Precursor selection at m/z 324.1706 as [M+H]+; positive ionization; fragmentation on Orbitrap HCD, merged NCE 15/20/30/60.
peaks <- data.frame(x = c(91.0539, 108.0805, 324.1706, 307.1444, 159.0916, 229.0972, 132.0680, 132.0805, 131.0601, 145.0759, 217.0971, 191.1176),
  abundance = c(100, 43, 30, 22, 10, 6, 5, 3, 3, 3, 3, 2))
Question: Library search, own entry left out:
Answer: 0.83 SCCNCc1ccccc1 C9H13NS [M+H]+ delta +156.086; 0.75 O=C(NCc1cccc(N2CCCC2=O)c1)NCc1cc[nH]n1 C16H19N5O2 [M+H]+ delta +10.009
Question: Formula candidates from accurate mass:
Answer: C19H21N3O2 (-0.2 ppm), C11H22F5N3O2 (+0.3 ppm), C14H24F3N3S (-3.0 ppm), C16H22FN3O3 (-3.7 ppm), C14H21F4N3O (+3.9 ppm); 14 CHNOPSFCl formulas within 5 ppm
Question: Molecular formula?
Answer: C19H21N3O2
Question: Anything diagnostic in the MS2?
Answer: 91.0539 = benzyl/tropylium
Question: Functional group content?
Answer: methoxy, urea, benzene ring, indole
Question: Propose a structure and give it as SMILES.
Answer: COCCn1ccc2c(NC(=O)NCc3ccccc3)cccc21
